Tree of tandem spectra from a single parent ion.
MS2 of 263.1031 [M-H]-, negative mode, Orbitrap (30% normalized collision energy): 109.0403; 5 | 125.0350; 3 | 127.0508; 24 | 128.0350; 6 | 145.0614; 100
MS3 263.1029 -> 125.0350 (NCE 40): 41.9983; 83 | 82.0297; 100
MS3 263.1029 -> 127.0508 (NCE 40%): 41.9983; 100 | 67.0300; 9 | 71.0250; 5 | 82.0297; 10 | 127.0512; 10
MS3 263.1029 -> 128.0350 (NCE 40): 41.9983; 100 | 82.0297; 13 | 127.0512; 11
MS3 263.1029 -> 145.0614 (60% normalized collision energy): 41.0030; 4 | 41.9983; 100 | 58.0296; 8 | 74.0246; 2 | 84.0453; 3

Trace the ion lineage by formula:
C13H15N2O4- -(C8H10O2)-> C5H5N2O2-
C13H15N2O4- -(C8H8O2)-> C5H7N2O2-
C13H15N2O4- -(C8H9NO)-> C5H6NO3-
C13H15N2O4- -(C8H6O)-> C5H9N2O3-
What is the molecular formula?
C13H16N2O4
Classify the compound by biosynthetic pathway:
Amino acids and Peptides; Small peptides
Exam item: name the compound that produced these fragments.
Phenylacetylglutamine
What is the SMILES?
NC(=O)CCC(NC(=O)Cc1ccccc1)C(=O)O
Primary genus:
Homo
